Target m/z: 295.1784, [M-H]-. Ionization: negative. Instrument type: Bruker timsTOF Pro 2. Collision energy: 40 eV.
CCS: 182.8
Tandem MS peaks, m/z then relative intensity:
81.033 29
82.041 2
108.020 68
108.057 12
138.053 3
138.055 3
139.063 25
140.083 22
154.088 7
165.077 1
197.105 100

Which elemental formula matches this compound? C14H24N4O3
Identify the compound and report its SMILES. COCCn1ccc(NC(=O)CNC(=O)CC(C)(C)C)n1
Library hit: N-({[1-(2-methoxyethyl)-1H-pyrazol-3-yl]carbamoyl}methyl)-3,3-dimethylbutanamide
